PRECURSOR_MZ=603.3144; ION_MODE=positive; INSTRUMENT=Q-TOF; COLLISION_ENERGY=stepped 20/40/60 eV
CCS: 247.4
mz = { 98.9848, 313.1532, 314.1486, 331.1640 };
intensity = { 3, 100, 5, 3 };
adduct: [2M+Na]+
neutral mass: 290.1630
formula: C16H22N2O3
rdbe: 7
smiles: CC(C(=O)NCc1ccc2c(c1)OCO2)N1CCCCC1
